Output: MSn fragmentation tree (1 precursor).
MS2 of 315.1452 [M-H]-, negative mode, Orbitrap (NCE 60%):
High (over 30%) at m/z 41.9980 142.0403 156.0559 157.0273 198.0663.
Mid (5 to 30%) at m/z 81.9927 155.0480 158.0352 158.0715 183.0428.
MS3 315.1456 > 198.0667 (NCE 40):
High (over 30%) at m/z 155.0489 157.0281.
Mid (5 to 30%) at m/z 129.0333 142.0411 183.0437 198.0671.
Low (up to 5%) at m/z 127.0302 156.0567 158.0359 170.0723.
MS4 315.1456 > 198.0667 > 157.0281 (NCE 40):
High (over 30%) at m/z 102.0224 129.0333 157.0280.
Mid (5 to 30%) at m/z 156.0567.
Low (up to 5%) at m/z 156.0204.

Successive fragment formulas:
C16H19N4O3- -(C5H11NO2)-> C11H8N3O- -(C3H5)-> C8H3N3O-
{"formula": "C16H20N4O3", "smiles": "CC1Nc2cc(C#N)ccc2NC(=O)C1NC(=O)OC(C)(C)C"}
